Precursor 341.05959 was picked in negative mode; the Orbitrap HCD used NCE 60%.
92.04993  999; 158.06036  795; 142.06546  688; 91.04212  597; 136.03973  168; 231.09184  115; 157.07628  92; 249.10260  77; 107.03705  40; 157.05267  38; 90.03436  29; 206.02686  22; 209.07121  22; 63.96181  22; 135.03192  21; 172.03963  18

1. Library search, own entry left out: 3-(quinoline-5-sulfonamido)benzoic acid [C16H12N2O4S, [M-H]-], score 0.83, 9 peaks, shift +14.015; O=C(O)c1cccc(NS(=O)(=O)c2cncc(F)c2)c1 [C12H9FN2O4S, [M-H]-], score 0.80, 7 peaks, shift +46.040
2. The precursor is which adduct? [M-H]-
3. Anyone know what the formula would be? C17H14N2O4S
4. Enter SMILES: c1ccnc2c(S(=O)(=O)Nc3cccc(C(=O)O)c3)cc(C)cc12
